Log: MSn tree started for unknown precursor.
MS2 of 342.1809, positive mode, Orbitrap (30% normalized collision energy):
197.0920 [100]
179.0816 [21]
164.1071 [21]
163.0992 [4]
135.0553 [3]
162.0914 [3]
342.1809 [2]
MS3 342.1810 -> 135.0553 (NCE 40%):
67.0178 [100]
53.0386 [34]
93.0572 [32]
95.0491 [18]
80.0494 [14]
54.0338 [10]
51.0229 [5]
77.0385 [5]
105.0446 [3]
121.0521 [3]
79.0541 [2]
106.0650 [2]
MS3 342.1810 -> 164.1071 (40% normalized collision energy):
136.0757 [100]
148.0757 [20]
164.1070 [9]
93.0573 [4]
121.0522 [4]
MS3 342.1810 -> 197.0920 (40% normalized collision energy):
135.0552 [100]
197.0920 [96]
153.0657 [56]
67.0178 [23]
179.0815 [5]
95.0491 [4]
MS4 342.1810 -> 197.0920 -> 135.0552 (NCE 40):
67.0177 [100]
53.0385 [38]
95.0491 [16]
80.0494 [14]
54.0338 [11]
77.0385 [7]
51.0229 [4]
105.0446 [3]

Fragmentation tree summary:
C19H24N3O3+ -(C12H17NO2)-> C7H7N2O+
C19H24N3O3+ -(C9H10N2O2)-> C10H14NO+
Question: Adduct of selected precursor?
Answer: [M+H]+
Question: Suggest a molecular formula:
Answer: C19H23N3O3
Question: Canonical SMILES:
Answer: CC1Cc2c(C(=O)N3CCCc4cc(OC)ccc43)n[nH]c2C(C)O1
